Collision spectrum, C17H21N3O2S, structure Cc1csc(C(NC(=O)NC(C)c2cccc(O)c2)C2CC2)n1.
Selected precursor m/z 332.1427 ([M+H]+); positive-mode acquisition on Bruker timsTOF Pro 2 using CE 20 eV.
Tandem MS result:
121.0657 2 C8H9O+
150.0379 3 C8H8NS+
152.0539 100 C8H10NS+
169.0803 7 C8H13N2S+
195.0595 9 C9H11N2OS+
CCS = 176.0
